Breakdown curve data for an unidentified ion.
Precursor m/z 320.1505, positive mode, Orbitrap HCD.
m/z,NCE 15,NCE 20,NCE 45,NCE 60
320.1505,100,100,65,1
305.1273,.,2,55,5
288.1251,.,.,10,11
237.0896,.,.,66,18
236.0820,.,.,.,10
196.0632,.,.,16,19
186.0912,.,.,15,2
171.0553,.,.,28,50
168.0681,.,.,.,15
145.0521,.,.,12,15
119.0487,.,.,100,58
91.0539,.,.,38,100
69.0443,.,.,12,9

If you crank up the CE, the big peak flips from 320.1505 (C18H18N5O+) to 91.0539 (C7H7+).
- What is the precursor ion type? [M+H]+
- Predicted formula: C18H17N5O
- Structure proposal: COc1ccccc1-c1c(C)nn2c(-n3ccnc3)cc(C)nc12
